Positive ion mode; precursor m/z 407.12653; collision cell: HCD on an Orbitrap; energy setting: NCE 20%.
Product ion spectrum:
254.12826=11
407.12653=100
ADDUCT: [M+H]+
FORMULA: C22H19ClN4O2
FRAGMENTS: 254.12826 C15H16N3O+
RDBE: 15
SMILES: CN(C(=O)c1ccc2ncccc2c1)C1CN(Cc2noc3ccc(Cl)cc23)C1
